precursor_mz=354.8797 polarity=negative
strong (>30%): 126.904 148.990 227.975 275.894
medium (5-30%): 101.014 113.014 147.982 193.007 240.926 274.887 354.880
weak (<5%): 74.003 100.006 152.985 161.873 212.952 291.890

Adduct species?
[M-H]-
What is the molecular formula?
C8H6ClIN2O2S
Formula, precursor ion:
C8H5ClIN2O2S-
Fragment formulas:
275.894 C7H2ClIN2-; 274.887 C7HClIN2-; 227.975 C8H5ClN2O2S-; 193.007 C8H5N2O2S-; 148.990 C7H2ClN2-; 147.982 C7HClN2-; 126.904 I-; 113.014 C7HN2-
Q: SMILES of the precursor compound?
Clc1cc2[nH]c(S(C)(=O)=O)nc2cc1I
MS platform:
Orbitrap ID-X
Energy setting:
NCE 60
